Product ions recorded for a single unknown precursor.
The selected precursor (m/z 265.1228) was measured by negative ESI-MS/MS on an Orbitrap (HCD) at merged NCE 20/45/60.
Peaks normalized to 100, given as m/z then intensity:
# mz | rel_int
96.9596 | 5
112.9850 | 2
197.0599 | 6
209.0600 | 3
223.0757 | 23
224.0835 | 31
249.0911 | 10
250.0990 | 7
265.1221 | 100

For [M-H]- the neutral molecule weighs 265.1228 + 1.0073 = 266.1301.
Got 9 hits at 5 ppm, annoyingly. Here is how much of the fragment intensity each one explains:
C8H16F2N6O2 -0.8 ppm, 92%
C18H18O2 -2.3 ppm, 92%
C9H20FN4O2P -2.7 ppm, 92%
C10H20ClFN4O -3.3 ppm, 92%
Tie-break: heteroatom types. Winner C18H18O2 (-2.3 ppm, RDBE 10); runner-up C8H16F2N6O2 needs more element kinds.
My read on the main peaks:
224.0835 C15H12O2-, loss of C3H5
223.0757 C15H11O2-, loss of C3H6
197.0599 C13H9O2-, loss of C5H8
Compound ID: Honokiol; molecular formula C18H18O2; SMILES C=CCc1ccc(O)c(-c2ccc(O)c(CC=C)c2)c1
Where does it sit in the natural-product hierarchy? Shikimates and Phenylpropanoids; Lignans
What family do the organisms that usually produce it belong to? Magnoliaceae
